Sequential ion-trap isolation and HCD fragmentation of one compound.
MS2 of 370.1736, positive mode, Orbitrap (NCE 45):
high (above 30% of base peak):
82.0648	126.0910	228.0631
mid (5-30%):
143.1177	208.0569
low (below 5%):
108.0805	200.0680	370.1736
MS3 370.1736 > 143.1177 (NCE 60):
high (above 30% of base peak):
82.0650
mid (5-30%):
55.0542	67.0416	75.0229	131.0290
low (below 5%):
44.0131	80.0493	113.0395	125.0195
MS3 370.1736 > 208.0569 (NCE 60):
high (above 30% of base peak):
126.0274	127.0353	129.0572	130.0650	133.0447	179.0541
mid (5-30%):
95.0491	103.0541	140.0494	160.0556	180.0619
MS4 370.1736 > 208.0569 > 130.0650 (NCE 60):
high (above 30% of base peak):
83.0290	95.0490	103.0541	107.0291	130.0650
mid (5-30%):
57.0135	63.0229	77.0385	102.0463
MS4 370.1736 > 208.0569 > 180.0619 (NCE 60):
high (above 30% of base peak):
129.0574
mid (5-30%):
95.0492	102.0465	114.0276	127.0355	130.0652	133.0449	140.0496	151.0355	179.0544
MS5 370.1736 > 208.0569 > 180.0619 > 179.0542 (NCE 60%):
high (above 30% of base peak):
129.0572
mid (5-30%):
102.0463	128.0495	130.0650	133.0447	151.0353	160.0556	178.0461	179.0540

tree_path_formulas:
C18H23F3N3O2+ -(C11H8F3NO)-> C7H15N2O+
C18H23F3N3O2+ -(C7H15FN2O)-> C11H8F2NO+ -(C2F2O)-> C9H8N+
C18H23F3N3O2+ -(C7H15FN2O)-> C11H8F2NO+ -(CO)-> C10H8F2N+ -(H)-> C10H7F2N+
How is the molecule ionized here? [M+H]+
Neutral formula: C18H22F3N3O2
SMILES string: c1(N2CC(NC(=O)CCC3CCNC3)CC2=O)cccc(C(F)(F)F)c1
